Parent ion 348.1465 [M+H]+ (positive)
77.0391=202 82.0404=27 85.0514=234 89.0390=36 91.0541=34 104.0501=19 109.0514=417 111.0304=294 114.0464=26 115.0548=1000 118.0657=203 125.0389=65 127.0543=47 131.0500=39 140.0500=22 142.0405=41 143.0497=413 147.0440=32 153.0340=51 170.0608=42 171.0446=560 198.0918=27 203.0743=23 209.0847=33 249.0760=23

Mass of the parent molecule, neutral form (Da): 347.1382
Formula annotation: C19H17N5O2
Fragment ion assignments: 171.0446 C11H7O2+, 143.0497 C10H7O+, 118.0657 C8H8N+, 115.0548 C9H7+, 85.0514 C2H5N4+
Which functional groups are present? amide; phenol; benzene ring
Resolved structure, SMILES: c1(C2C(C(=O)Nc3ccccc3)=C(C)Nc3ncnn32)cccc(O)c1
Instrument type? Bruker timsTOF Pro 2
Which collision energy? 60 eV
Collision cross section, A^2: 187.9
